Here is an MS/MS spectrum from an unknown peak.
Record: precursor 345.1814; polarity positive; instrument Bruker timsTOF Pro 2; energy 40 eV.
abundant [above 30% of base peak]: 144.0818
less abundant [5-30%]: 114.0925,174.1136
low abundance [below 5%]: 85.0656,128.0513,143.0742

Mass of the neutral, [M+H]+ basis: 345.1814 - 1.0073 = 344.1741 Da
For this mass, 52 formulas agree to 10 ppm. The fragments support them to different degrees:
C12H24N8O2S -0.5 ppm, 100%
C19H24N2O4 +1.5 ppm, 100%
C16H25FN2O5 -1.8 ppm, 100%
C9H22F2N8O4 +2.7 ppm, 100%
Result: C19H24N2O4 (+1.5 ppm, RDBE 9). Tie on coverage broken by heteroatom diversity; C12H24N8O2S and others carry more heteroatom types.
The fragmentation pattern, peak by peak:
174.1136 C8H16NO3+, loss of C11H9NO
144.0818 C10H10N+, loss of C9H15NO4
114.0925 C6H12NO+, loss of C13H13NO3
Candidate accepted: Cn1cc(CC(=O)N(CCC(=O)O)CC2CCCO2)c2ccccc21, C19H24N2O4.
No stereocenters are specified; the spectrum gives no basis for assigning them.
